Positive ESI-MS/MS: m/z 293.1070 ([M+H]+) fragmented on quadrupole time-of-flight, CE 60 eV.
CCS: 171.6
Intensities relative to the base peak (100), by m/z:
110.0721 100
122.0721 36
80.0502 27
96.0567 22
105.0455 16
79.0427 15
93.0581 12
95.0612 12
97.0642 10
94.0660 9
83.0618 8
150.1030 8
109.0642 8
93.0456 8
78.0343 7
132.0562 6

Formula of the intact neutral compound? C13H16N4O2S
Report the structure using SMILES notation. O=S(=O)(Nc1cc(C2CCCC2)[nH]n1)c1cccnc1
